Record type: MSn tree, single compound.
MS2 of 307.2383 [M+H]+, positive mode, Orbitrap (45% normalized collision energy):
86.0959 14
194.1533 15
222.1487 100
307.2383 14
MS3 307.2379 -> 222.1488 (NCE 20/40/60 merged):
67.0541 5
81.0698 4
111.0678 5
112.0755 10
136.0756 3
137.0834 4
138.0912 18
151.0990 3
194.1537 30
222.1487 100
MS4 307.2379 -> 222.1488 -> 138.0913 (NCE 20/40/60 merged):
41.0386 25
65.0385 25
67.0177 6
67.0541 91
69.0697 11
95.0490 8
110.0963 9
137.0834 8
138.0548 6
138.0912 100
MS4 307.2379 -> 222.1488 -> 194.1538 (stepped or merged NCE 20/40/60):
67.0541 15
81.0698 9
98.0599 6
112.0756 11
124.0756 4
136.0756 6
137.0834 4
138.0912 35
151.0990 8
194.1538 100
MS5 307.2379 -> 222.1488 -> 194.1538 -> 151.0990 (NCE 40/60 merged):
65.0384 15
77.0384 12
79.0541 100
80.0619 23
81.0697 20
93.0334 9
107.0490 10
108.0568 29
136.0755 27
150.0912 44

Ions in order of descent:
C18H31N2O2+ -(C5H11N)-> C13H20NO2+ -(C5H8O)-> C8H12NO+
C18H31N2O2+ -(C5H11N)-> C13H20NO2+ -(CO)-> C12H20NO+ -(C3H7)-> C9H13NO+
- Neutral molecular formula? C18H30N2O2
- Proposed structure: CC12CCC(C(=O)NCCN3CCCCC3)(CC1=O)C2(C)C
